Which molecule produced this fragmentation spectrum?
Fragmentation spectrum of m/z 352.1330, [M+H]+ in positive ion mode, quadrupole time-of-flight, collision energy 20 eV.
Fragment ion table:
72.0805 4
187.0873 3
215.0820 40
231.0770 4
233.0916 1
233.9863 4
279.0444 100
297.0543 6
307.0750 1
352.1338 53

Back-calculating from [M+H]+, 352.1330 - 1.0073 yields a neutral mass of 351.1257 Da.
Taking C16H21N3O4S from the 75 candidates at 10 ppm (+1.3 ppm error, RDBE 8).
Interpreting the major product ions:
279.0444 C12H11N2O4S+, loss of diethylamine (C4H11N)
233.9863 C10H4NO4S+, loss of C6H18N2
215.0820 C12H11N2O2+, loss of C4H11NO2S
187.0873 C11H11N2O+, loss of C5H11NO3S
72.0805 C4H10N+, loss of C12H12N2O4S
Formula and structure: C16H21N3O4S; C(=O)(NCC)c1cc(O)nc2ccc(S(=O)(=O)N(CC)CC)cc12
